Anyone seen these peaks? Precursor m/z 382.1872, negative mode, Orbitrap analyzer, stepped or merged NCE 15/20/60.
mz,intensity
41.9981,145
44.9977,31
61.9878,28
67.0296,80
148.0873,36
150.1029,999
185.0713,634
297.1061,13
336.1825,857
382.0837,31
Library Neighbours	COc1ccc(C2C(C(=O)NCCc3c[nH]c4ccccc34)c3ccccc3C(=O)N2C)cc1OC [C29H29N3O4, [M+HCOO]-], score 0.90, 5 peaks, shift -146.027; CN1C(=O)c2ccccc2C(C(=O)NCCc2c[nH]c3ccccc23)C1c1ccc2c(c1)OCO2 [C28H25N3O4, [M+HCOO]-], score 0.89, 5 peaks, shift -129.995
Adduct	[M+HCOO]-
Formula	C19H23N5O
Neutral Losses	CH2O2 (formic acid from the adduct) to 336.1825
Smiles	O=C(NCCc1c[nH]c2ccccc12)N1CCCCC1c1ncc[nH]1
